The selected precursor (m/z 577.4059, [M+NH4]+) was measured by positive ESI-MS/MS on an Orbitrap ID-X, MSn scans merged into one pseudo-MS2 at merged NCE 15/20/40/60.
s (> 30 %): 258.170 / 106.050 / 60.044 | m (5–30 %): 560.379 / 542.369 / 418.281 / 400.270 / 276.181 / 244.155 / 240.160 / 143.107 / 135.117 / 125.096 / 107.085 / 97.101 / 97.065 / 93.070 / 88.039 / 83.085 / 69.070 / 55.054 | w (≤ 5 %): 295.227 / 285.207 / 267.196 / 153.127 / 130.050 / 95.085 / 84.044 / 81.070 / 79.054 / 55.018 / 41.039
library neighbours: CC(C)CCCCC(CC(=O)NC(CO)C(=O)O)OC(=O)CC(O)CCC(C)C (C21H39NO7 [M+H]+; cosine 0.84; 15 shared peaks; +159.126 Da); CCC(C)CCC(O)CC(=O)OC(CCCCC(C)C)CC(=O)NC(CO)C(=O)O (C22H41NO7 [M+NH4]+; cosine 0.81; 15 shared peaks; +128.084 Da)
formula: C29H53NO9
precursor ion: C29H57N2O9+
fragments: 560.379 C29H54NO9+, 418.281 C21H40NO7+, 400.270 C21H38NO6+, 276.181 C13H26NO5+, 258.170 C13H24NO4+, 106.050 C3H8NO3+, 69.070 C5H9+, 60.044 C2H6NO+
groups: carboxylic acid; ester; amide; alcohol
smiles: CC(C)CCCCC(CC(=O)NC(CO)C(=O)O)OC(=O)CC(CCC(C)C)OC(=O)CC(O)CCC(C)C
